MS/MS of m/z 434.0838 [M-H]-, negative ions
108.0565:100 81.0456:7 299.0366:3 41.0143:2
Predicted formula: C18H22BrN5O3. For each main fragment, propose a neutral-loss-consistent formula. 108.0565 C5H6N3-, 81.0456 C4H5N2-. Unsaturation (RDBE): 10. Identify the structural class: Benzene and substituted derivatives / N-phenylureas. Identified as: Rabusertib. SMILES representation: Cc1cnc(NC(=O)Nc2cc(Br)c(C)cc2OCC2CNCCO2)cn1. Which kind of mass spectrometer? Orbitrap ID-X, MSn scans merged into one pseudo-MS2. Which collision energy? stepped or merged NCE 15/20/40/60.
